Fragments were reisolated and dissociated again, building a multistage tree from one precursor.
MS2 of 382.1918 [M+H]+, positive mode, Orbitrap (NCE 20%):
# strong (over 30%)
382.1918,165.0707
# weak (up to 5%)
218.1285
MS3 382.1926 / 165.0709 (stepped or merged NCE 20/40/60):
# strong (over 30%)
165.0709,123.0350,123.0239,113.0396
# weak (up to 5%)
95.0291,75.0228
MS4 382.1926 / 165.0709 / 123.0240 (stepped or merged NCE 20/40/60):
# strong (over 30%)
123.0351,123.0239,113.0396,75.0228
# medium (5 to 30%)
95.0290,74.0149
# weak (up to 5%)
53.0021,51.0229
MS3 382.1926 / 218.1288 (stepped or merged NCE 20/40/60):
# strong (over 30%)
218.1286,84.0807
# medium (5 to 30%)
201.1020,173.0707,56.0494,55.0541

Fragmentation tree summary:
C22H25FN3O2+, minus C12H15N3O gives C10H10FO+, minus C3H6 gives C7H4FO+
C22H25FN3O2+, minus C10H9FO gives C12H16N3O+
formula: C22H24FN3O2
smiles: O=C(CCCN1CCC(n2c(=O)[nH]c3ccccc32)CC1)c1ccc(F)cc1
name: Benperidol
